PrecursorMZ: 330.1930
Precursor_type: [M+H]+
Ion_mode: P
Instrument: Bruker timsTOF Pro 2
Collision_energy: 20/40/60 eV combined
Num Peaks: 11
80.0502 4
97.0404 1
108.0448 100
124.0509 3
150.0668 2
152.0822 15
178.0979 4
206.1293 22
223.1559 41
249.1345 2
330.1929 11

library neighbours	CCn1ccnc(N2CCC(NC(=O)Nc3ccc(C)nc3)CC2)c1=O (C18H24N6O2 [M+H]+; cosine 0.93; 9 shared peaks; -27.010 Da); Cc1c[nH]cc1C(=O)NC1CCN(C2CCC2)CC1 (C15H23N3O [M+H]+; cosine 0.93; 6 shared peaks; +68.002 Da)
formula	C17H23N5O2
fragments	223.1559 C11H19N4O+, 206.1293 C11H16N3O+, 108.0448 C6H6NO+
name	N-[1-(4-ethyl-3-oxo-3,4-dihydropyrazin-2-yl)piperidin-4-yl]-2-methyl-1H-pyrrole-3-carboxamide
smiles	CCn1ccnc(N2CCC(NC(=O)c3cc[nH]c3C)CC2)c1=O
